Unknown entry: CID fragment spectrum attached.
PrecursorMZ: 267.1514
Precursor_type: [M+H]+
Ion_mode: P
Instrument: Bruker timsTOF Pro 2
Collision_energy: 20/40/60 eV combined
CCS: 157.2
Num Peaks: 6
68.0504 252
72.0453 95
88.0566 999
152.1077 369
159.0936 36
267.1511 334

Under [M+H]+, neutral M equals 267.1514 - 1.0073 = 266.1441 Da.
13 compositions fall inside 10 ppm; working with C14H19FN2O2 (+4.0 ppm; RDBE 6).
Taking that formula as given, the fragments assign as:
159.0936 C7H12FN2O+, loss of C7H8O
88.0566 C4H7FN+, loss of C10H13NO2
72.0453 C3H6NO+, loss of C11H14FNO
68.0504 C4H6N+, loss of C10H14FNO2
Annotation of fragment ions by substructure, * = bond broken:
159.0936 *CCNC(=O)C1CC(F)CN1
88.0566 *C1CC(F)CN1
72.0453 *CCNC(*)=O
68.0504 *C1CNC(*)C1
Solution: (2R,4S)-4-fluoro-N-[2-(2-methylphenoxy)ethyl]pyrrolidine-2-carboxamide (C14H19FN2O2), SMILES Cc1ccccc1OCCNC(=O)C1CC(F)CN1.
